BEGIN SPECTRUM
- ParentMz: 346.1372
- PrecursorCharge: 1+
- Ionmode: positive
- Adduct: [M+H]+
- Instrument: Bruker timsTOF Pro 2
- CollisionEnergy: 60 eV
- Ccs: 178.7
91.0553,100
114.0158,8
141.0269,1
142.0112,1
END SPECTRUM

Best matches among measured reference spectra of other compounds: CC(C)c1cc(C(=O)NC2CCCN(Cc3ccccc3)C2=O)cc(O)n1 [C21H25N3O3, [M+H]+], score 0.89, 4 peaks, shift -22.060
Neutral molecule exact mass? 345.1289
Possible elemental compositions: C21H19N3S (-0.1 ppm), C18H17F2N3O2 (+3.0 ppm), C13H18ClF2N7 (+5.5 ppm); 66 CHNOPSFCl formulas within 10 ppm
Deduce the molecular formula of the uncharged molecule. C18H17F2N3O2
Please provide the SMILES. O=C(NC1CCCN(Cc2ccccc2)C1=O)c1ncc(F)cc1F
